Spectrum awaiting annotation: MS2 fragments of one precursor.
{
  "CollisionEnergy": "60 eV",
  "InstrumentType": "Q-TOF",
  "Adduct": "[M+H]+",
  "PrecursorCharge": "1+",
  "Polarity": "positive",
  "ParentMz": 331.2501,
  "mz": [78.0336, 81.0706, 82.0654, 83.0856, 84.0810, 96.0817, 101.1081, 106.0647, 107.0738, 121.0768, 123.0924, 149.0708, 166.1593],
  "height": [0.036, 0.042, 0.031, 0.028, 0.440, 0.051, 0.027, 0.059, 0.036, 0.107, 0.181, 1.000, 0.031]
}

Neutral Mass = 330.2420
Precursor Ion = C19H31N4O+
Fragments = 149.0708 C8H9N2O+; 123.0924 C7H11N2+; 121.0768 C7H9N2+; 106.0647 C7H8N+; 84.0810 C5H10N+
Diagnostic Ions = 84.0810 = tetrahydropyridinium (piperidine type)
Formula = C19H30N4O
Rdbe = 7
Groups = tertiary amine, urea, pyridine, piperidine
Smiles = C1CN(C2CCCCC2)CCC1NC(=O)Nc1ccc(C)nc1C
Name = 1-(1-cyclohexylpiperidin-4-yl)-3-(2,6-dimethylpyridin-3-yl)urea
